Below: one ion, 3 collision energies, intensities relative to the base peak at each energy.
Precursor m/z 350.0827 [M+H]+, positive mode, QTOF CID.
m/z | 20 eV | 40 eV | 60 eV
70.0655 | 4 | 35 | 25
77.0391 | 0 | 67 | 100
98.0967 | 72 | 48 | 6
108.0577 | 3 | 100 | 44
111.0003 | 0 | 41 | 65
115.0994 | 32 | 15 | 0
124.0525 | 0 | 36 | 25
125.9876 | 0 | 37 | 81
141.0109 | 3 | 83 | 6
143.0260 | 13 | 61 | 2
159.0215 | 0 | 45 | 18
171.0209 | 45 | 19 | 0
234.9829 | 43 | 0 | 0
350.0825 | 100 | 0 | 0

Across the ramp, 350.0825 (C14H21ClNO5S+) is the base peak at the low end and 77.0391 (C6H5+) at the high end.
Formula: C14H20ClNO5S
Smiles: COc1cc(S(=O)(=O)N2CC(C)OC(C)C2)c(OC)cc1Cl
